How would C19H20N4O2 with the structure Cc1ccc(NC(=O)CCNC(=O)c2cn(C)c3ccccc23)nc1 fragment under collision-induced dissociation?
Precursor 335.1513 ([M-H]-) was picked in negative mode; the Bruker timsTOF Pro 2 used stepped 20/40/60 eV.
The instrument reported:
107.062;100 "C6H7N2-", 149.072;6 "C8H9N2O-", 161.072;43 "C9H9N2O-", 173.072;27 "C10H9N2O-", 335.152;52 "C19H19N4O2-"
CCS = 185.0
